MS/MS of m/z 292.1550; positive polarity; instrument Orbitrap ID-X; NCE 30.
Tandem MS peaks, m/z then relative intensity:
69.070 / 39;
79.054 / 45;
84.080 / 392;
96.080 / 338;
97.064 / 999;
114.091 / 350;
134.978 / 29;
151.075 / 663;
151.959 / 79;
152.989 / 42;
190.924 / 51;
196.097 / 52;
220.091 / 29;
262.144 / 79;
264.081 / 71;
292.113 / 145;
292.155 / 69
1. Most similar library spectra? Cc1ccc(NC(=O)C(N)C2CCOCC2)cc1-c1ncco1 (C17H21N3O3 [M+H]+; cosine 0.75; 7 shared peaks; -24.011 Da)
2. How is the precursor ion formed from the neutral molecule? [M+H-H2O]+
3. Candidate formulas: C9H23N7O3S (-0.1 ppm), C17H27NS2 (-0.7 ppm), C9H20F5N5O (-1.7 ppm), C16H23NO5 (+2.2 ppm); 11 CHNOPSFCl formulas within 5 ppm
4. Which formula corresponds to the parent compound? C16H23NO5
5. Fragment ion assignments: 262.144 C15H20NO3+, 196.097 C10H14NO3+, 151.075 C9H11O2+, 114.091 C6H12NO+, 97.064 C6H9O+, 96.080 C6H10N+, 84.080 C5H10N+, 79.054 C6H7+
6. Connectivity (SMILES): COc1ccc(CC(=O)NCC2(O)CCOCC2)cc1OC
